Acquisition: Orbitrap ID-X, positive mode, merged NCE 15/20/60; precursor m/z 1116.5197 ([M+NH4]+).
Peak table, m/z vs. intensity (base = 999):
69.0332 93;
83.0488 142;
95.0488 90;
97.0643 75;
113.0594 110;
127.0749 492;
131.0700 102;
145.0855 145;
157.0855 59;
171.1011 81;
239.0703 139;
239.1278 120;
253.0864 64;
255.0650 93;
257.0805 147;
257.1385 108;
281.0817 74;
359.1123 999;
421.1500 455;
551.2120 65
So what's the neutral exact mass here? 1098.4883. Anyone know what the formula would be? C53H78O24. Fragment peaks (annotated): 257.1385 C13H21O5+, 239.1278 C13H19O4+, 145.0855 C7H13O3+, 131.0700 C6H11O3+, 127.0749 C7H11O2+, 113.0594 C6H9O2+, 83.0488 C5H7O+, 69.0332 C4H5O+. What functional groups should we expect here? ketone; phenol; alcohol; methoxy; glycoside; benzene ring. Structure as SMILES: COC(C(=O)C(O)C(C)O)C1Cc2cc3cc(OC4CC(OC5CC(O)C(O)C(C)O5)C(OC)C(C)O4)c(C)c(O)c3c(O)c2C(=O)C1OC1CC(OC2CC(OC3CC(C)(O)C(O)C(C)O3)C(O)C(C)O2)C(O)C(C)O1.
